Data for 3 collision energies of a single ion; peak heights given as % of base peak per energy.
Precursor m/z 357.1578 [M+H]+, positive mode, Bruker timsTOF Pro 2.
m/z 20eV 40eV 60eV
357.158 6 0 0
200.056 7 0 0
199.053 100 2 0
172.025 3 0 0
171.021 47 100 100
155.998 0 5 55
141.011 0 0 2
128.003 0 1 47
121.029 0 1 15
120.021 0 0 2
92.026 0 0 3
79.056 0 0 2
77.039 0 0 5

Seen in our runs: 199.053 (C10H12ClO2+) tops the low-energy scan, 171.021 (C8H8ClO2+) tops the high-energy scan.
Peak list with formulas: 199.053 C10H12ClO2+; 171.021 C8H8ClO2+; 155.998 C7H5ClO2+; 128.003 C6H5ClO+; 121.029 C7H5O2+
What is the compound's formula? C17H25ClN2O4
Enter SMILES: CCOc1c(Cl)cc(CN2CCCC2(COC)C(N)=O)cc1OC
